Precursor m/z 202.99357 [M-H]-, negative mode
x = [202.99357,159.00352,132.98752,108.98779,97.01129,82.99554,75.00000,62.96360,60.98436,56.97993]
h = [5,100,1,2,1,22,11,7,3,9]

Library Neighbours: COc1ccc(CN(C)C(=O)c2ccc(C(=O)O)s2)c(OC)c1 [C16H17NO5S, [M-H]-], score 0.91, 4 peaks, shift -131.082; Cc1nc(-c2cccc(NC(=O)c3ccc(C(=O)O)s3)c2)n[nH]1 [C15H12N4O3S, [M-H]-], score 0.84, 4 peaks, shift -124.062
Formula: C7H9O3PS
Fragments: 159.00352 C6H8OPS-, 82.99554 C4H3S-, 75.00000 C2H4OP-
Groups: carboxylic acid, thiophene
Smiles: CP(C)(=O)c1csc(C(=O)O)c1
Instrument: Orbitrap ID-X
Collision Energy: NCE 15/20/60 merged
